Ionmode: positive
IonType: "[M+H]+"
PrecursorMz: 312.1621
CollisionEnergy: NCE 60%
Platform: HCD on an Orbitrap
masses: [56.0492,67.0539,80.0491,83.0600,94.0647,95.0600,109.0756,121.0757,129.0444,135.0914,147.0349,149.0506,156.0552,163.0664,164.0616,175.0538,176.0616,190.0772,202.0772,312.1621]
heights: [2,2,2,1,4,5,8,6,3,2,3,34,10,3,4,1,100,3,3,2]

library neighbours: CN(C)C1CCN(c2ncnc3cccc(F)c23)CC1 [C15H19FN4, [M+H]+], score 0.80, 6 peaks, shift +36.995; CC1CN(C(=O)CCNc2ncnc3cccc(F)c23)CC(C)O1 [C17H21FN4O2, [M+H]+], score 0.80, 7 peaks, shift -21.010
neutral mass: 311.1546
formula: C17H18FN5
groups: benzene ring, piperidine, pyrazole, pyrimidine, aryl fluoride
smiles: Cc1[nH]ncc1C1CCN(c2ncnc3c(F)cccc23)CC1
